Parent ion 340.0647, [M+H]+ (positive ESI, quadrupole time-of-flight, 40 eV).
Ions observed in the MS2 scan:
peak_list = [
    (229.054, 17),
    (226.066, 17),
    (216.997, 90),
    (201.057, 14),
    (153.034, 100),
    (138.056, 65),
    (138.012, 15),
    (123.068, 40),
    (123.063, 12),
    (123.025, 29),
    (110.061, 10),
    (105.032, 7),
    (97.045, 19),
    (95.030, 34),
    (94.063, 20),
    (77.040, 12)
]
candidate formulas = C15H14FNO5S (-0.7 ppm), C19H9N5S (-1.3 ppm), C12H12F3NO7 (+2.5 ppm), C12H18ClNO6S (+9.1 ppm); 99 CHNOPSFCl formulas within 10 ppm
formula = C15H14FNO5S
precursor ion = C15H15FNO5S+
fragments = 216.997 C8H6FO4S+; 123.068 C7H9NO+; 95.030 C6H4F+
diagnostic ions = 105.032 = benzoyl
smiles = c1cc(F)cc(S(=O)(=O)Nc2cccc(OC)c2)c1C(=O)OC
name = methyl 4-fluoro-2-[(3-methoxyphenyl)sulfamoyl]benzoate
